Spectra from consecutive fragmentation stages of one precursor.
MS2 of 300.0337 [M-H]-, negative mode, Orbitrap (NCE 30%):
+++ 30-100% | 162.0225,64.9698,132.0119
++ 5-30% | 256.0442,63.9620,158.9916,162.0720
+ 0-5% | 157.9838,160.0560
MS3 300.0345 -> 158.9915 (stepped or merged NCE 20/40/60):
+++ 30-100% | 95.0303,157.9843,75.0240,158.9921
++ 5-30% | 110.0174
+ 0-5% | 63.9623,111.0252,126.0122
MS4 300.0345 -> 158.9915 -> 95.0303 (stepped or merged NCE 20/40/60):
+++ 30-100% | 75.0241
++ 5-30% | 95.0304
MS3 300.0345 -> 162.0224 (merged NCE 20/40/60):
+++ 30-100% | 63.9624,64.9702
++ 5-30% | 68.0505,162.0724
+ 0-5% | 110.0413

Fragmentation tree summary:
C12H11FNO5S- -(C7H3FO2)-> C5H8NO3S-
- Anyone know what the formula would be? C12H12FNO5S
- Output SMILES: O=C(O)c1cc(F)cc(S(=O)(=O)N2CCOC3CC32)c1
